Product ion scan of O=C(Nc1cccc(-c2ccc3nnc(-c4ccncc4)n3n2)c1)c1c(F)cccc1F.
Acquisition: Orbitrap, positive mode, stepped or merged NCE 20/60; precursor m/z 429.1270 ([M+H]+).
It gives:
strong (>30%): 429.1268 [C23H15F2N6O+] 141.0145 [C7H3F2O+]
medium (5-30%): 259.0979 105.0445 233.0950 260.1059
weak (<5%): 244.0870 91.0539 79.0415 232.0570 [C13H8F2NO+] 375.1050 234.1026
